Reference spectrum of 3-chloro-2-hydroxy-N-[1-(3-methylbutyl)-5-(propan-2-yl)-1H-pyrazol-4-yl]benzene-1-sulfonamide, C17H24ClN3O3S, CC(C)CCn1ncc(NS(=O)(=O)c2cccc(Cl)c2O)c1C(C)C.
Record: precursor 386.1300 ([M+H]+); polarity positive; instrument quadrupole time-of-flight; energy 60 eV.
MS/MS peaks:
84.056 28
109.064 33
109.077 35
110.072 32
123.080 26
126.103 19
138.103 100
154.135 26
